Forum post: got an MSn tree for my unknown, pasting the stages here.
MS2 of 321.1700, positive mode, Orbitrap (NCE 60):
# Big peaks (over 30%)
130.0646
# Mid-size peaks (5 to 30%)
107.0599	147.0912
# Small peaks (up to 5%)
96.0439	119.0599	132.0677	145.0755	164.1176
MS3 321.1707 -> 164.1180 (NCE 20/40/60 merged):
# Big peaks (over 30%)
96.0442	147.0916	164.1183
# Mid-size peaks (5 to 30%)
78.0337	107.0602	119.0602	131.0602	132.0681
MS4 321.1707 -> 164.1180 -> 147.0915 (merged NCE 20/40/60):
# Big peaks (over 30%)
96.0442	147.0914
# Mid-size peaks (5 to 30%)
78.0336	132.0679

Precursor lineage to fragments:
C19H21N4O+ -(C10H7NO)-> C9H14N3+ -(H3N)-> C9H11N2+
Adduct	[M+H]+
Formula	C19H20N4O
Smiles	N(C(=O)Cn1ccc2ccccc21)C1CCN(c2ccccn2)C1
